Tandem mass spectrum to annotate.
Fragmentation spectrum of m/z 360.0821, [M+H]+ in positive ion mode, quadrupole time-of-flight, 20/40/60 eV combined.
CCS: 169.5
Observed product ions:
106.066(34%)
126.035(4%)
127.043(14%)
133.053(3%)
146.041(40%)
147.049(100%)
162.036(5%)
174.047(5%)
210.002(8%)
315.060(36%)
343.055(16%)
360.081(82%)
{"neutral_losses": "H3N (ammonia) to 343.055; CH3NO (formamide (or NH3 + CO)) to 315.060", "formula": "C17H14FN3O3S", "smiles": "NC(=O)Cc1ccc(NS(=O)(=O)c2ccc(F)c3ncccc23)cc1", "name": "2-[4-(8-fluoroquinoline-5-sulfonamido)phenyl]acetamide"}
